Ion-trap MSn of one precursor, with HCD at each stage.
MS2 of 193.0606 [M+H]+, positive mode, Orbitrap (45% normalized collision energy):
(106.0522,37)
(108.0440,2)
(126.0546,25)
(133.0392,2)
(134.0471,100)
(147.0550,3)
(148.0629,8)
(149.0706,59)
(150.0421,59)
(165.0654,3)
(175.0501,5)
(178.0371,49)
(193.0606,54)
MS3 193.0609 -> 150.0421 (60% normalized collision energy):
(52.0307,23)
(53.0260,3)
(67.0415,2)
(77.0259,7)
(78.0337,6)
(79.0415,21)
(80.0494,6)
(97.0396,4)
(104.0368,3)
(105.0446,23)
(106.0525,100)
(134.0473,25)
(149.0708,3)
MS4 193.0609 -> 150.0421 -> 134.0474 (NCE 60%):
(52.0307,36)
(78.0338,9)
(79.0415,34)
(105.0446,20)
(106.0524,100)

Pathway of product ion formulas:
C9H9N2O3+ -(C2H3O)-> C7H6N2O2+ -(O)-> C7H6N2O+
FORMULA	C9H8N2O3
NAME	7-METHOXYIMIDAZO[1,2-A]PYRIDINE-3-CARBOXYLIC ACID
SMILES	COc1ccn2c(C(=O)O)cnc2c1
